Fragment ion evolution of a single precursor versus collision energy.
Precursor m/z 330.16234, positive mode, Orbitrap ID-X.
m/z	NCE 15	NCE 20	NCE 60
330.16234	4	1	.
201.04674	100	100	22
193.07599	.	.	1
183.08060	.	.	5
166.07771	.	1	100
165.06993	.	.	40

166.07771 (C13H10+) becomes the base peak at high energy, while 201.04674 (C13H10Cl+) holds that role at low energy.
Q: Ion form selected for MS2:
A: [M+H]+
Q: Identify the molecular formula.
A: C20H24ClNO
Q: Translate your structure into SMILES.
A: Clc1ccc(C(OCCN2CCCCC2)c2ccccc2)cc1
Q: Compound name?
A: cloperastine
